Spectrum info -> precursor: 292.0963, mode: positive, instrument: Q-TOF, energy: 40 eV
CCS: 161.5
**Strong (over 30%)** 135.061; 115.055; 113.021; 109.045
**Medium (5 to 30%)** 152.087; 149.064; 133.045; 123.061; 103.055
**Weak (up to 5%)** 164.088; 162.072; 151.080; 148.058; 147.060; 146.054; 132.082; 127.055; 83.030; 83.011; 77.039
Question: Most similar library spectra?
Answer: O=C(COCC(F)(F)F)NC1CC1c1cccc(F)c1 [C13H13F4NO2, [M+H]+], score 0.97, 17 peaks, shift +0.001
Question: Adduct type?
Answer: [M+H]+
Question: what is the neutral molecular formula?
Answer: C13H13F4NO2
Question: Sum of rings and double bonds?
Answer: 6
Question: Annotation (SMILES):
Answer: O=C(COCC(F)(F)F)NC1CC1c1ccc(F)cc1
Question: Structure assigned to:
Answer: N-[(1R,2S)-2-(4-fluorophenyl)cyclopropyl]-2-(2,2,2-trifluoroethoxy)acetamide
